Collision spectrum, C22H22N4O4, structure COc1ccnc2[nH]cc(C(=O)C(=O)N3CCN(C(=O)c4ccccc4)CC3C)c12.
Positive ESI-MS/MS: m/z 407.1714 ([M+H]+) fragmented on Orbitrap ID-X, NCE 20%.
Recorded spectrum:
high [30-100%] at m/z 175.0506.
mid [5-30%] at m/z 105.0336.
low [0-5%] at m/z 193.0612 407.1724 231.1136.
